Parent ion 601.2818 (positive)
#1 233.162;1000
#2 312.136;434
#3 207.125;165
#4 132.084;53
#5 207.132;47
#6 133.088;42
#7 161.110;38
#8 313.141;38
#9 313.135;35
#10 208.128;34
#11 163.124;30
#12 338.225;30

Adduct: [2M+Na]+
Formula: C12H23N3O3S
Fragments: 233.162 C12H22N2NaO+; 163.124 C10H15N2+
Smiles: NS(=O)(=O)N1CCC(C(=O)N2CCCCCC2)CC1
Instrument: Bruker timsTOF Pro 2
Collision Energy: 60 eV
Ccs: 235.5
